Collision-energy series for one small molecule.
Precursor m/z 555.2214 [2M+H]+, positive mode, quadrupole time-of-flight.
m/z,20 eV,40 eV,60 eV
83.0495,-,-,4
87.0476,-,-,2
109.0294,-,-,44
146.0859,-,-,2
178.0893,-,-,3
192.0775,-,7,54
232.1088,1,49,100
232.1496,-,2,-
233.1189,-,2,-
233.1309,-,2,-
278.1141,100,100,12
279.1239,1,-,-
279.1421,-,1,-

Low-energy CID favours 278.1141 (C13H16N3O4+), whereas high-energy CID favours 232.1088 (C12H14N3O2+).
Which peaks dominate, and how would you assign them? 278.1141 C13H16N3O4+; 232.1088 C12H14N3O2+; 192.0775 C9H10N3O2+; 109.0294 C6H5O2+. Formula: C13H15N3O4. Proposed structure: Cc1cc(C(=O)Nc2cnn(C(C)(C)C(=O)O)c2)co1. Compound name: 2-methyl-2-[4-(5-methylfuran-3-amido)-1H-pyrazol-1-yl]propanoic acid.
